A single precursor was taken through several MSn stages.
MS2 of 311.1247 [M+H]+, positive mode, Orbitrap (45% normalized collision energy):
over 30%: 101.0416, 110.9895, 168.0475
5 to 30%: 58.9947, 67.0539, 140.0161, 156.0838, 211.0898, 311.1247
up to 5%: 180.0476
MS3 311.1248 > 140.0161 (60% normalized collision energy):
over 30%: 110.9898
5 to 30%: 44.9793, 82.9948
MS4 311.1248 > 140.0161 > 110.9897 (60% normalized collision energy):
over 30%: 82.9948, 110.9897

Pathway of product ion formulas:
C15H23N2OS2+ -(C9H17NS)-> C6H6NOS+ -(CH3N)-> C5H3OS+
1. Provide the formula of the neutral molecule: C15H22N2OS2
2. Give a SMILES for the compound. O=C(c1cccs1)N1CCCN(C2CCSCC2)CC1
